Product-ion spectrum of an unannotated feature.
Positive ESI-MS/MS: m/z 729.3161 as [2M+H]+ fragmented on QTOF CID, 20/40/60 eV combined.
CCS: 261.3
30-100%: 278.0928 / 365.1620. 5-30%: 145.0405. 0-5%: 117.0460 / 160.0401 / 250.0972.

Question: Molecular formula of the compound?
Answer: C20H20N4O3
Question: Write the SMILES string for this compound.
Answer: N(C(=O)c1ncc2ccccn12)c1ccc(C)c(C(=O)N2CCOCC2)c1
